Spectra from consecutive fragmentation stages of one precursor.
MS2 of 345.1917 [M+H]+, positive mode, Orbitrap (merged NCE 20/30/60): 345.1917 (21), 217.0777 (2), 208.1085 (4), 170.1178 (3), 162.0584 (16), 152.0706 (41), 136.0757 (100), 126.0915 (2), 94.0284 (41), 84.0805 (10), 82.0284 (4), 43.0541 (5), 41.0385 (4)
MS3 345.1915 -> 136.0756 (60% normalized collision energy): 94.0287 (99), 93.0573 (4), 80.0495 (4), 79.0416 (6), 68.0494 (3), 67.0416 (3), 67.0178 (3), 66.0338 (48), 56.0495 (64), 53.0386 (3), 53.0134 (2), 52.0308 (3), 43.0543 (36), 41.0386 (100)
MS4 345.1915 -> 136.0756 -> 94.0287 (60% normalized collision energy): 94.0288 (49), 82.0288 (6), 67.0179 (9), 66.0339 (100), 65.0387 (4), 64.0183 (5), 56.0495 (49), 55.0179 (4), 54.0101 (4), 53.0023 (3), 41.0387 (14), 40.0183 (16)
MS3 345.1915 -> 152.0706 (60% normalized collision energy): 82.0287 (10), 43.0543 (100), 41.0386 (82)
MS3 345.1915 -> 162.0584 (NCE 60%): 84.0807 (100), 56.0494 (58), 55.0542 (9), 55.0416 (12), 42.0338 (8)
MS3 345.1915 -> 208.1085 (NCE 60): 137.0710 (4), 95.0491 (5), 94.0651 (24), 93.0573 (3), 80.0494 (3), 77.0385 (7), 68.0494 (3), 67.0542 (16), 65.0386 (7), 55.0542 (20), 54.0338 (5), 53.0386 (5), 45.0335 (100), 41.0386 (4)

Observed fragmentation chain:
C18H25N4O3+ -(C10H15N3O2)-> C8H10NO+ -(C3H6)-> C5H4NO+
C18H25N4O3+ -(C10H15N3O)-> C8H10NO2+
C18H25N4O3+ -(C8H11NO)-> C10H14N3O2+
1. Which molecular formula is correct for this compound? C18H24N4O3
2. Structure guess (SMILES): CCCn1cccc1C(=O)N1CCC2CCC21c1nnc(COC)o1
